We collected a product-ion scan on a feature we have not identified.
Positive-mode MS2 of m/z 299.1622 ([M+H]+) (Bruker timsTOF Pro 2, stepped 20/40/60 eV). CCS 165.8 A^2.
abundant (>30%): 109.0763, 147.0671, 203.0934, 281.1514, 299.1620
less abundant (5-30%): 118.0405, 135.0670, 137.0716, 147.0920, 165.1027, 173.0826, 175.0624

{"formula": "C15H18N6O", "smiles": "Cc1cc(C#N)nc(NC2CCOC2c2cn(C)nc2C)n1"}
